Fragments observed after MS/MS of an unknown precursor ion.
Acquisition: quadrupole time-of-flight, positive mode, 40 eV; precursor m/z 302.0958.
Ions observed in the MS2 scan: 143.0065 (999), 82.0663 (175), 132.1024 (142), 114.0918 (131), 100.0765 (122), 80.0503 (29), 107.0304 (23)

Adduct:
[M+H]+
What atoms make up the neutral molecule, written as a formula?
C14H17ClFNO3
Which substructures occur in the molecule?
amide; alcohol; methoxy; benzene ring; pyrrolidine; aryl fluoride; aryl chloride
Candidate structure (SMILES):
COC1CC(CO)N(C(=O)Cc2ccc(F)cc2Cl)C1
Best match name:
2-(2-chloro-4-fluorophenyl)-1-[(2S,4S)-2-(hydroxymethyl)-4-methoxypyrrolidin-1-yl]ethan-1-one
